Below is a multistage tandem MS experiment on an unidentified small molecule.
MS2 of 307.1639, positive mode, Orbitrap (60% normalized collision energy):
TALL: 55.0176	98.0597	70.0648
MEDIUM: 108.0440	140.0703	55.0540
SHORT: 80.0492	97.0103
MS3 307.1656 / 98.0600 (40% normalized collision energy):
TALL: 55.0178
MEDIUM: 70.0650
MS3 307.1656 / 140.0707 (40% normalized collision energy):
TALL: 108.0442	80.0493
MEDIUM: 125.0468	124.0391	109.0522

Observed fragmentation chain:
C16H23N2O4+, minus C11H15NO3 gives C5H8NO+
C16H23N2O4+, minus C9H13NO2 gives C7H10NO2+
1. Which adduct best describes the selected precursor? [M+H]+
2. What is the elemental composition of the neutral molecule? C16H22N2O4
3. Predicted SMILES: N1C(=O)CCCC1C(=O)Nc1ccc(OC(C)C)c(OC)c1
